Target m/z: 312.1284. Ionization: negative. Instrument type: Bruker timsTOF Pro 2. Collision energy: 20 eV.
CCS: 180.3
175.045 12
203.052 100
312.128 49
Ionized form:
[M-H]-
Elemental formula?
C16H19N5S
What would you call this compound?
3-{[(1-ethyl-1H-imidazol-2-yl)methyl]sulfanyl}-5-(4-ethylphenyl)-4H-1,2,4-triazole
Propose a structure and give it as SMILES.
CCc1ccc(-c2nnc(SCc3nccn3CC)[nH]2)cc1
